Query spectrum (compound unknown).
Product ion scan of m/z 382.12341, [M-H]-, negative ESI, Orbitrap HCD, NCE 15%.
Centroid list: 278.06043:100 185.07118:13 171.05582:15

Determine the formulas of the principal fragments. 278.06043 C12H12N3O3S-, 185.07118 C11H9N2O-, 171.05582 C10H7N2O-. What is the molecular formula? C20H21N3O3S. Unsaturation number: 12. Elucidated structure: O=c1ccc(-c2ccccc2)nn1CCNS(=O)(=O)CCc1ccccc1.
